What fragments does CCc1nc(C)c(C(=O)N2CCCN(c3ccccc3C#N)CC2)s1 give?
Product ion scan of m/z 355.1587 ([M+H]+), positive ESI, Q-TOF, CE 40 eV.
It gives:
dominant [> 30 %]: 126.0382 / 154.0334 | intermediate [5–30 %]: 200.0827 | minor [≤ 5 %]: 70.9956 / 145.0769 / 156.0291
